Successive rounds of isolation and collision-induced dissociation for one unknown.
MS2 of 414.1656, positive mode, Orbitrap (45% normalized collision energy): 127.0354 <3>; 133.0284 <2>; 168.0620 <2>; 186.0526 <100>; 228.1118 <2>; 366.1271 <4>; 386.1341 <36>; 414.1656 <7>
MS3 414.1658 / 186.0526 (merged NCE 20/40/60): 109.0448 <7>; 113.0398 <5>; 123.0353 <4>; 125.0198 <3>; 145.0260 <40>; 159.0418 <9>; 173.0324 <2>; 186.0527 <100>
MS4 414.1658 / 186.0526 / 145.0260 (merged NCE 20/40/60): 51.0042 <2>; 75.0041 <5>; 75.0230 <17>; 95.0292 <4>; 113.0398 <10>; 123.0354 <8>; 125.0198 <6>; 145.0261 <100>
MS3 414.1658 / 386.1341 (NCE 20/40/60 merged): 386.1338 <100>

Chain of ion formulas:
C20H19F3N7+, minus C2H4 gives C18H15F3N7+
1. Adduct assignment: [M+H]+
2. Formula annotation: C20H18F3N7
3. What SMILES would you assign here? Cn1ncc(-c2nn(C)c3ncnc(N4CCC4)c23)c1-c1ccc(C(F)(F)F)cc1
